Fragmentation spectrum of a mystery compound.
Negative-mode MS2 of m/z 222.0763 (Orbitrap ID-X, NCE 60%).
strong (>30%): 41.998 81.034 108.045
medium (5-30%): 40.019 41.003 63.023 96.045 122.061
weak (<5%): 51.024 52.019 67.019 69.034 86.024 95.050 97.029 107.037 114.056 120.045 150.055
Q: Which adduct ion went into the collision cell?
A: [M-H]-
Q: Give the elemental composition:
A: C11H13NO4
Q: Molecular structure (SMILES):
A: c1cc(C(=O)NC2(C(=O)O)CCC2)c(C)o1
